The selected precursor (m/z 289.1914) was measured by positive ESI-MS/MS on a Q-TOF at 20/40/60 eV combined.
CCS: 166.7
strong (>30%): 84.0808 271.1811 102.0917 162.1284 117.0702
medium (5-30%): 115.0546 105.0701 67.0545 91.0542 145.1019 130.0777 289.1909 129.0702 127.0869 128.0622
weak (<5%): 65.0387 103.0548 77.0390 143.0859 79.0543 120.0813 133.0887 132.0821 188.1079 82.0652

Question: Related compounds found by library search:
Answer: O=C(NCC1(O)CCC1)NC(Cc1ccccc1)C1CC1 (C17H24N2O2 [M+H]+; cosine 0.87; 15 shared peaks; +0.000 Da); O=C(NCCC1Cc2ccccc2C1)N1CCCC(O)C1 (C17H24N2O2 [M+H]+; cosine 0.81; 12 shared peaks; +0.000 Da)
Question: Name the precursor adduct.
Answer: [M+H]+
Question: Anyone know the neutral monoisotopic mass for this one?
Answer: 288.1838
Question: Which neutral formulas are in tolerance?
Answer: C17H24N2O2 (+1.2 ppm), C14H25FN2O3 (-2.8 ppm), C16H29ClO2 (-5.2 ppm); 10 CHNOPSFCl formulas within 10 ppm
Question: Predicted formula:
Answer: C17H24N2O2
Question: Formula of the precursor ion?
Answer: C17H25N2O2+
Question: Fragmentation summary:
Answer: 271.1811 C17H23N2O+, 162.1284 C11H16N+, 117.0702 C9H9+, 102.0917 C5H12NO+, 84.0808 C5H10N+
Question: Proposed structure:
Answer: Cc1ccccc1C1(CNC(=O)NCC2(O)CCC2)CC1
